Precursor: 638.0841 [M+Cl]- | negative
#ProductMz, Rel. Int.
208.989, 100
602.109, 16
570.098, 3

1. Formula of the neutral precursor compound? C27H23F6NO6S
2. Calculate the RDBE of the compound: 14
3. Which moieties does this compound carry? carboxylic acid, aniline nitrogen, sulfonamide, benzene ring, trifluoromethyl, aryl fluoride
4. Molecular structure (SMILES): CC(C)(CC1CN(S(=O)(=O)c2cccc(C(F)(F)F)c2)c2cc(-c3cc(F)cc(OC(F)F)c3)ccc2O1)C(=O)O
5. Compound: Cintirorgon
6. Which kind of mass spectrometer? Orbitrap ID-X
7. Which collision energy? NCE 20%
